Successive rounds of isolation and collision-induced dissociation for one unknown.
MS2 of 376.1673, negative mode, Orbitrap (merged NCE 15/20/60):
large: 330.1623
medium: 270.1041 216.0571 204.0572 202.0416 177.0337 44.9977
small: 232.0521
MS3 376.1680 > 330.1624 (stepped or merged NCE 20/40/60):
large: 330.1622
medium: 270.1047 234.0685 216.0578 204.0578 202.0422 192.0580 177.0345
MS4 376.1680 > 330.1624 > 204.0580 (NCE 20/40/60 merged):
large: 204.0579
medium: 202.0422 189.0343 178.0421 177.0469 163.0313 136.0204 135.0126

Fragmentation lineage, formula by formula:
C19H23FN3O4- -(CH2O2)-> C18H21FN3O2- -(C8H14O)-> C10H7FN3O-
Precursor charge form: [M+HCOO]-. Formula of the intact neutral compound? C18H22FN3O2. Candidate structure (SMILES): COc1ccc2c(NC3CCOC4(CCCC4)C3)ncnc2c1F. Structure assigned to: 8-fluoro-7-methoxy-N-{6-oxaspiro[4.5]decan-9-yl}quinazolin-4-amine.
